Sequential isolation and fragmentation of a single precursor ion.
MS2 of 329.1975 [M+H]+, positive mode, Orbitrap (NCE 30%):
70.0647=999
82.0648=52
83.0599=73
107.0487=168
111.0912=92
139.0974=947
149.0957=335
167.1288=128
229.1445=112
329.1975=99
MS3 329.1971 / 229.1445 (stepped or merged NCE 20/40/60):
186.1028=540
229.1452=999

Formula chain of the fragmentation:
C18H25N4O2+, minus C5H8O2 gives C13H17N4+
What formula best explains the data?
C18H24N4O2
Candidate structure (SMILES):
CCCOc1ccc(CCC(=O)N2CCC(n3ccnn3)C2)cc1
